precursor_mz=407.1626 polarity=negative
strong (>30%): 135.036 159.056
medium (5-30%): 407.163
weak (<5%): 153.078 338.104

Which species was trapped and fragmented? [M-H]-. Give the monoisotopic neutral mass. 408.1710. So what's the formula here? C21H21FN6O2. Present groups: ketone, aniline nitrogen, benzene ring, morpholine, aryl fluoride. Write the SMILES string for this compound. CC(=O)c1cccc(Nc2nc(Nc3cccc(F)c3)nc(N3CCOCC3)n2)c1. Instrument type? Orbitrap ID-X. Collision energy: 45% (normalized).
